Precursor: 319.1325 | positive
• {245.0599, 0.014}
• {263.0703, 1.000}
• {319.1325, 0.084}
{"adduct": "[M+H]+", "candidate_formulas": "C16H19ClN4O (+1.5 ppm), C14H23O6P (+6.3 ppm), C9H13F3N10 (-7.7 ppm); 55 CHNOPSFCl formulas within 10 ppm", "formula": "C16H19ClN4O", "precursor_ion": "C16H20ClN4O+", "fragments": "263.0703 C12H12ClN4O+", "smiles": "CC1Cc2cc(Cl)ccc2N1C(=O)c1ncn(C(C)(C)C)n1", "instrument": "Bruker timsTOF Pro 2", "collision_energy": "20 eV", "ccs": "174.9"}
